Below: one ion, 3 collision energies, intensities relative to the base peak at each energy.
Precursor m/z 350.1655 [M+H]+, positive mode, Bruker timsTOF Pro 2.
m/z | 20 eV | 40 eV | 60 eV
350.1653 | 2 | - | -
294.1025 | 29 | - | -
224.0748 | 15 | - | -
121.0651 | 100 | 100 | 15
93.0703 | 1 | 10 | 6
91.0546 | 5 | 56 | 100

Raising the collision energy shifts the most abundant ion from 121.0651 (C8H9O+) to 91.0546 (C7H7+).
1. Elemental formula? C16H23N5O2S
2. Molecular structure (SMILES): COc1ccccc1CN(C)C(=O)CSc1nnnn1C(C)(C)C
